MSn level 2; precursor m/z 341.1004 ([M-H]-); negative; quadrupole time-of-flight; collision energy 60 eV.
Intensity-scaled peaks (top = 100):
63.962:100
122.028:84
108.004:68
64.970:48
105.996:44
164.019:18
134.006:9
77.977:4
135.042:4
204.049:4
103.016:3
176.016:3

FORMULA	C15H22N2O3S2
SMILES	CSc1ccc(C(=O)N2CCC(S(=O)(=O)NC(C)C)C2)cc1
